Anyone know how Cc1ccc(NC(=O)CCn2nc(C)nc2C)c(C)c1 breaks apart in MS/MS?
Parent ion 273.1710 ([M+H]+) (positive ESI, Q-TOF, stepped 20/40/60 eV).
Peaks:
77.038[0.18] [C6H5+], 79.054[0.13], 91.054[0.08] [C7H7+], 98.072[0.62] [C4H8N3+], 103.054[0.12] [C8H7+], 105.070[0.35] [C8H9+], 120.081[1.00] [C8H10N+], 134.097[0.08] [C9H12N+], 148.076[0.34] [C9H10NO+], 152.082[0.14] [C7H10N3O+], 176.108[0.86] [C11H14NO+], 273.172[0.89] [C15H21N4O+]
CCS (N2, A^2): 169.6
